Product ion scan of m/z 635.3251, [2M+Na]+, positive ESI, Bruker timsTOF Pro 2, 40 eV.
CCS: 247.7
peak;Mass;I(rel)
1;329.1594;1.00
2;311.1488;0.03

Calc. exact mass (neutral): 306.1692
Molecular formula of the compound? C15H22N4O3
